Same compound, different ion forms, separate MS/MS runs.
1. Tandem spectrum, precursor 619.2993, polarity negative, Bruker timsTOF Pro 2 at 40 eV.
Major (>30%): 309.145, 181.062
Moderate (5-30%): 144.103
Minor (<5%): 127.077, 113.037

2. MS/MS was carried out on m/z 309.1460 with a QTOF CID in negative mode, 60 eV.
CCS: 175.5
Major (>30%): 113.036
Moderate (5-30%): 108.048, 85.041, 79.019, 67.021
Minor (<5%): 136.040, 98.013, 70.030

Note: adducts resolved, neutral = 310.1533 from 619.2993 as [2M-H]-, 310.1533 from 309.1460 as [M-H]-.
- Molecular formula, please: C15H22N2O5
- Note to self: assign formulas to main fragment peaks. from the [M-H]- precursor, 136.040 C7H6NO2-; 113.036 C4H5N2O2-; 85.041 C3H5N2O-; 79.019 C5H3O-
- Deduced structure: CC(C)CC(CNC(=O)C(C)NC(=O)c1ccco1)C(=O)O
